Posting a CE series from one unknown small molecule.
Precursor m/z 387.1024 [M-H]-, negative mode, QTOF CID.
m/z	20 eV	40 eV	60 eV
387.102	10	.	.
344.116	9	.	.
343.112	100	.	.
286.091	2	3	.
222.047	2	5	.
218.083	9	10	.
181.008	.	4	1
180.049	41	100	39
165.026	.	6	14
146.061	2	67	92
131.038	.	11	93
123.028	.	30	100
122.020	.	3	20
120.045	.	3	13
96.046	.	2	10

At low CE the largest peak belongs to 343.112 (C18H19N2O3S-); by high CE, 123.028 (C7H7S-) is largest.
Question: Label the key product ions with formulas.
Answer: 343.112 C18H19N2O3S-; 218.083 C12H12NO3-; 180.049 C9H10NOS-; 165.026 C8H7NOS-; 146.061 C9H8NO-; 131.038 C8H5NO-; 123.028 C7H7S-; 122.020 C7H6S-
Question: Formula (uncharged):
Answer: C19H20N2O5S
Question: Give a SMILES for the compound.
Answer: COc1ccc(CNC(=O)C2CC(=O)N(C)C2c2cccs2)cc1C(=O)O
